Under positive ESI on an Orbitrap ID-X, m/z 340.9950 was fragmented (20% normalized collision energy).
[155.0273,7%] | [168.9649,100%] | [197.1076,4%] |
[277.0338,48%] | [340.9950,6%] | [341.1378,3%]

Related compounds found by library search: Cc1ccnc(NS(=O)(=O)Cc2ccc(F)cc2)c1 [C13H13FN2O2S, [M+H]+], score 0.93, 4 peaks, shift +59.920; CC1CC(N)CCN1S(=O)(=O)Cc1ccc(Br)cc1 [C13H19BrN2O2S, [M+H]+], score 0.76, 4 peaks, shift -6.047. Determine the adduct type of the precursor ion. [M+H]+. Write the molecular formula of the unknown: C13H13BrN2O2S. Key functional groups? sulfonamide; benzene ring; pyridine; aryl bromide. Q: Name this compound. (4-bromophenyl)-N-(5-methyl-2-pyridinyl)methanesulfonamide. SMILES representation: Cc1ccc(NS(=O)(=O)Cc2ccc(Br)cc2)nc1.
